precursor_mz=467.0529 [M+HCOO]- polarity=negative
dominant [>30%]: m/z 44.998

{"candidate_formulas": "C18H16Cl2N4O4 (-0.4 ppm), C20H9F3N6S (-3.4 ppm), C10H12F5N6O5P (+4.7 ppm); 155 CHNOPSFCl formulas within 5 ppm", "formula": "C18H16Cl2N4O4", "precursor_ion": "C19H17Cl2N4O6-", "groups": "amide, tertiary amine, benzene ring, piperazine, aryl chloride", "smiles": "Cc1nonc1CN1CCN(C(=O)c2cc(=O)c3cc(Cl)cc(Cl)c3o2)CC1", "instrument": "Orbitrap ID-X", "collision_energy": "60% (normalized)"}
